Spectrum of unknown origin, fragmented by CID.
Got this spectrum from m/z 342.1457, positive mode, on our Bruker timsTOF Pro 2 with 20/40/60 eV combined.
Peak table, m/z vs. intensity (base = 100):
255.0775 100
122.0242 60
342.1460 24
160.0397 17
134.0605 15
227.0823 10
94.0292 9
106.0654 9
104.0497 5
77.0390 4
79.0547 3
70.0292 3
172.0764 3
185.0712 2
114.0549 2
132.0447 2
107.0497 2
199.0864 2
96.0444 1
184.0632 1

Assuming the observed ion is [M+H]+, M is 342.1457 - 1.0073 = 341.1384 Da.
Accurate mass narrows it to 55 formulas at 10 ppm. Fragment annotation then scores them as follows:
C11H19N9O2S +0.5 ppm, 100%
C18H19N3O4 +2.5 ppm, 100%
C12H20N7O3P +5.6 ppm, 100%
C11H16FN9O3 +7.1 ppm, 100%
Equal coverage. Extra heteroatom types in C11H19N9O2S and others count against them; C18H19N3O4 stands (+2.5 ppm, RDBE 11).
Going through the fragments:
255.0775 C14H11N2O3+, loss of morpholine (C4H9NO)
227.0823 C13H11N2O2+, loss of C5H9NO2
160.0397 C9H6NO2+, loss of C9H14N2O2
134.0605 C8H8NO+, loss of C10H12N2O3
122.0242 C6H4NO2+, loss of C12H16N2O2
106.0654 C7H8N+, loss of C11H12N2O4
94.0292 C5H4NO+, loss of C13H16N2O3
Bond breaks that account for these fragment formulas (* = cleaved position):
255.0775 *C(=O)c1cccc(NC(=O)c2ccc(O)nc2)c1C
227.0823 *c1cccc(NC(=O)c2ccc(O)nc2)c1C
160.0397 *C(=O)Nc1cccc(C(*)=O)c1C
122.0242 *C(=O)c1ccc(O)nc1
Compound: 6-hydroxy-N-[2-methyl-3-(morpholine-4-carbonyl)phenyl]pyridine-3-carboxamide. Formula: C18H19N3O4. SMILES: C(=O)(c1cccc(NC(=O)c2ccc(O)nc2)c1C)N1CCOCC1.
A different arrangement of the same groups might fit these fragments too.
